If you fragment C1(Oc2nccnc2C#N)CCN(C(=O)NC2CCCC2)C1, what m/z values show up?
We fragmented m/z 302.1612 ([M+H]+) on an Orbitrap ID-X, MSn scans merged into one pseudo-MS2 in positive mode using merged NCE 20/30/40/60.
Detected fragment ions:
s (over 30%):
70.065 191.093
m (5 to 30%):
217.072 302.161
w (up to 5%):
41.039 68.049 69.070 163.061 224.126 234.099
